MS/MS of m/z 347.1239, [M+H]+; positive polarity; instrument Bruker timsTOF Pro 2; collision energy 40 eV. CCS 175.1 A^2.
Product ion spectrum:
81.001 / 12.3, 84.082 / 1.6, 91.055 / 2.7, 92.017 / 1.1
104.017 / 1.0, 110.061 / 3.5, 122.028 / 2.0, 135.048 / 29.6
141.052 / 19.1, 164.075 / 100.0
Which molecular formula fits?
C15H20F2N2O3S
Annotation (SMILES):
O=S1(=O)CCN(C(=O)NCc2ccc(C(F)F)cc2)CC(C)C1
